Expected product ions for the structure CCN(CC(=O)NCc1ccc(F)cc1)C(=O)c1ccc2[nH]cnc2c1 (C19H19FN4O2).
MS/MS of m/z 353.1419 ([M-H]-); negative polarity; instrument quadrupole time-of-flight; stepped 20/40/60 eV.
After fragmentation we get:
strong (>30%): 353.143 [C19H18FN4O2-]
medium (5-30%): 95.030 [C6H4F-] 116.038 [C7H4N2-] 117.046 [C7H5N2-] 142.041 [C8H4N3-] 172.052 [C9H6N3O-] 200.083 [C11H10N3O-] 209.109 [C11H14FN2O-] 250.079
weak (<5%): 188.083 [C10H10N3O-] 202.099 [C11H12N3O-] 228.079 [C12H10N3O2-]
CCS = 183.8
